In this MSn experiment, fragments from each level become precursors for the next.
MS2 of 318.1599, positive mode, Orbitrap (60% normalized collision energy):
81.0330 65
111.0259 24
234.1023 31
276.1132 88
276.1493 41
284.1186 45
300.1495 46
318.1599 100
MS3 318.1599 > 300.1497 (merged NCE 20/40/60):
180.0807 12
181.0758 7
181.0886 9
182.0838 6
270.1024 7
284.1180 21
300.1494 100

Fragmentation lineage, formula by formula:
C20H20N3O+ -(H2O)-> C20H18N3+
Adduct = [M+H]+
Formula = C20H19N3O
Name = 6,6-dimethyl-2-phenyl-3-(3-pyridinyl)-2,5,6,7-tetrahydro-4H-indazol-4-one
Smiles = CC1(C)CC(=O)c2c(nn(-c3ccccc3)c2-c2cccnc2)C1
